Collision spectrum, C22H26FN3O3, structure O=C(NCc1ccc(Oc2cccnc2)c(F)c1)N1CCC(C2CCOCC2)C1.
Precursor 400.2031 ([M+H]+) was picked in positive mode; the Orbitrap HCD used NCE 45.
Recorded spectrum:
156.1383=100
202.0663=53
245.0722=17
182.1177=11
190.0663=6
95.0855=5
93.0698=4
109.1010=3
